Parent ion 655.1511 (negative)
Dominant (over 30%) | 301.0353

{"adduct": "[M+HCOO]-", "neutral_mass": "610.1534", "formula": "C27H30O16", "fragments": "301.0353 C15H9O7-", "np_class": "Shikimates and Phenylpropanoids > Flavonoids > Flavonols", "name": "Rhodiosin", "smiles": "CC1OC(Oc2cc(O)c3c(=O)c(O)c(-c4ccc(O)cc4)oc3c2O)C(O)C(OC2OC(CO)C(O)C(O)C2O)C1O", "instrument": "Orbitrap ID-X", "collision_energy": "20% (normalized)"}
